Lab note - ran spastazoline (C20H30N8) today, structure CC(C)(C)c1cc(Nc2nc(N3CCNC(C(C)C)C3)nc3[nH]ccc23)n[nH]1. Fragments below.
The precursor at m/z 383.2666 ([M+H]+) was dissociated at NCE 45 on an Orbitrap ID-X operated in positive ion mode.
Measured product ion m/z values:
DOMINANT: 298.1778 [C15H20N7+]. INTERMEDIATE: 272.1623 [C13H18N7+],383.2669 [C20H31N8+],284.1624 [C14H18N7+],242.1152 [C11H12N7+],340.2244 [C18H26N7+].
